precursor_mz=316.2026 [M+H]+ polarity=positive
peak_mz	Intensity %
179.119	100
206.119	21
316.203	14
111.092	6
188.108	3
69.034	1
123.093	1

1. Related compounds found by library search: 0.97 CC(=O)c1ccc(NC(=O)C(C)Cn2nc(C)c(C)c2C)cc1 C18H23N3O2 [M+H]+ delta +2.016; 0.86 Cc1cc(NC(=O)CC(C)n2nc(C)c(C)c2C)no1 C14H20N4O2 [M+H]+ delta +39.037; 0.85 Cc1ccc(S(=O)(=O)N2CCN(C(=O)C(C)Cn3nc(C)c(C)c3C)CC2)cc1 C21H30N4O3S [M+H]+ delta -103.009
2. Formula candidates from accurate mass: C18H25N3O2 (+2.1 ppm), C13H25F4N3O (+6.2 ppm), C13H23F2N7 (-9.4 ppm); 18 CHNOPSFCl formulas within 10 ppm
3. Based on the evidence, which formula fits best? C18H25N3O2
4. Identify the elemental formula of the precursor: C18H26N3O2+
5. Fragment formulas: 206.119 C12H16NO2+; 179.119 C10H15N2O+; 111.092 C6H11N2+
6. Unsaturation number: 8
7. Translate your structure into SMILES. CCOc1ccc(NC(=O)C(C)Cn2nc(C)c(C)c2C)cc1
8. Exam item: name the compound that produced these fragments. N-(4-ethoxyphenyl)-2-methyl-3-(3,4,5-trimethyl-1H-pyrazol-1-yl)propanamide
9. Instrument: Bruker timsTOF Pro 2
10. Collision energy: 20 eV
11. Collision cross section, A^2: 184.9
